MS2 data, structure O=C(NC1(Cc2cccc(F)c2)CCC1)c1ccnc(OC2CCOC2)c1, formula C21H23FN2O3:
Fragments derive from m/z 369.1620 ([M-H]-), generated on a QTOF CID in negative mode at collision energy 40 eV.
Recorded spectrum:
93.023=0.16,109.046=1.00 <C7H6F->
136.040=0.05 <C7H6NO2->,164.071=0.48 <C9H10NO2->
206.082=0.16,230.062=0.10
259.109=0.18 <C14H15N2O3->,271.089=0.18 <C15H12FN2O2->
300.105=0.22 <C17H15FNO3->,341.132=0.58 <C19H18FN2O3->
CCS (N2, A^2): 196.4
